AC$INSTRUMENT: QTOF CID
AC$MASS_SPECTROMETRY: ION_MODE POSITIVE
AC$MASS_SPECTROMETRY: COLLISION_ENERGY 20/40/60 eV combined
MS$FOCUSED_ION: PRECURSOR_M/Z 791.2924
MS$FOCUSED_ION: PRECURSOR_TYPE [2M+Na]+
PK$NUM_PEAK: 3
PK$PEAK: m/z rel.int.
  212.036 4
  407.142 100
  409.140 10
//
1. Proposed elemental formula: C18H25FN2O4S
2. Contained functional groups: sulfone; urea; benzene ring; piperidine; aryl fluoride
3. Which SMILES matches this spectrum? C1CC1(CNC(=O)N1CCC(Oc2ccc(F)cc2)CC1)CS(C)(=O)=O
